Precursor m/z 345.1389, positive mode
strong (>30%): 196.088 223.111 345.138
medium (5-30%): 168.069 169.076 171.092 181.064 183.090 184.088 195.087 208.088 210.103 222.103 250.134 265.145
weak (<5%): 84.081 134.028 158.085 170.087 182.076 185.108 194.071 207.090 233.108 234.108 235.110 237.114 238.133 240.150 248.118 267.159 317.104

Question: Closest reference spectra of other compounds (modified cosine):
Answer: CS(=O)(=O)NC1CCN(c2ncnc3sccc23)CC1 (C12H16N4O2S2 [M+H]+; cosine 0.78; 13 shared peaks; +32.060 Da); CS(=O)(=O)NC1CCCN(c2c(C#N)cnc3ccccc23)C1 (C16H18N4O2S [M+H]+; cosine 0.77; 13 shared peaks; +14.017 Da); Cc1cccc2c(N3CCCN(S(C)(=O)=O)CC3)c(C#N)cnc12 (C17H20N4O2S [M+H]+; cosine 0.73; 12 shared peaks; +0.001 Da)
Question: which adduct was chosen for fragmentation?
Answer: [M+H]+
Question: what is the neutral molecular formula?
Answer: C17H20N4O2S
Question: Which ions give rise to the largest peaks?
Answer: 265.145 C16H17N4+, 250.134 C16H16N3+, 222.103 C14H12N3+, 210.103 C13H12N3+, 208.088 C13H10N3+, 196.088 C12H10N3+, 184.088 C11H10N3+, 169.076 C11H9N2+
Question: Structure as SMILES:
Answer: Cc1cccc2c(N3CCC(NS(C)(=O)=O)CC3)c(C#N)cnc12
Question: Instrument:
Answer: Bruker timsTOF Pro 2
Question: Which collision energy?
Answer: 40 eV
Question: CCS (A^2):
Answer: 176.1
